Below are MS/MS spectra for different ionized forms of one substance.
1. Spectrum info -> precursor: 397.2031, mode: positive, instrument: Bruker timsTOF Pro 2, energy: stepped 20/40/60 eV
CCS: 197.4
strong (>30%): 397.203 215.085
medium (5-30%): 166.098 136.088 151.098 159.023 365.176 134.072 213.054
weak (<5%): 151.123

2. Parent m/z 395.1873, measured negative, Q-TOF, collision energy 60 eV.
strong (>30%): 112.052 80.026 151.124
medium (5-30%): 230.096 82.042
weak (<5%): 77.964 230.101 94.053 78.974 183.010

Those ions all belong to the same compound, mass 396.1958 from 397.2031 as [M+H]+; 396.1946 from 395.1873 as [M-H]-.
Give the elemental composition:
C17H28N6O3S
Assigned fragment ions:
from the [M+H]+ precursor, 365.176 C16H25N6O2S+; 166.098 C8H12N3O+; 151.098 C7H11N4+; 136.088 C7H10N3+; 134.072 C7H8N3+
SMILES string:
COCc1nc2n(n1)CCCC2NS(=O)(=O)c1c(C)nn(CC(C)C)c1C
